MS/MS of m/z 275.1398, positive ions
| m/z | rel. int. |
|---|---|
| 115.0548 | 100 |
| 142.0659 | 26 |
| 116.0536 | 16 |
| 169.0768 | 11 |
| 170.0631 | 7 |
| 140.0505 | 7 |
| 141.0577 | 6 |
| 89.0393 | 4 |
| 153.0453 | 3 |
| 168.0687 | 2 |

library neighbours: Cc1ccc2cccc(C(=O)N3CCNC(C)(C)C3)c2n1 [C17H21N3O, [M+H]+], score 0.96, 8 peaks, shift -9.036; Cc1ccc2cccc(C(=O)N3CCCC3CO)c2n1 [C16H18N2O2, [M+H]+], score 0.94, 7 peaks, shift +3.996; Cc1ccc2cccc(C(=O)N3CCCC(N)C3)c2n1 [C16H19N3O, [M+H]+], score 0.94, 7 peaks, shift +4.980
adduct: [M+H]+
neutral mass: 274.1317
candidate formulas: C15H18N2O3 (+2.8 ppm), C9H19N6O2P (+6.6 ppm), C15H18F4 (-7.1 ppm); 19 CHNOPSFCl formulas within 10 ppm
formula: C15H18N2O3
fragments: 169.0768 C11H9N2+; 142.0659 C10H8N+; 141.0577 C10H7N+; 140.0505 C10H6N+
groups: amide; alcohol; benzene ring; pyridine
smiles: Cc1ccc2cccc(C(=O)NC(C)(CO)CO)c2n1
name: N-(1,3-dihydroxy-2-methylpropan-2-yl)-2-methylquinoline-8-carboxamide
instrument: Bruker timsTOF Pro 2
collision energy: 60 eV
ccs: 163.6
